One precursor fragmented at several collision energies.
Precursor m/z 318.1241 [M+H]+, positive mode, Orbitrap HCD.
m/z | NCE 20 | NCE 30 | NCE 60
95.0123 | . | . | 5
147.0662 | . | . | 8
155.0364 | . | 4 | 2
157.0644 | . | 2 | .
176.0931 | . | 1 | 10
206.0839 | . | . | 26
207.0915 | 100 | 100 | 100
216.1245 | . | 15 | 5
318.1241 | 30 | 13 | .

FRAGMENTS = 207.0915 C14H11N2+, 206.0839 C14H10N2+
FORMULA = C19H15N3O2
SMILES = O=C(NC(c1ccccc1)c1nc2ccccc2[nH]1)c1ccco1
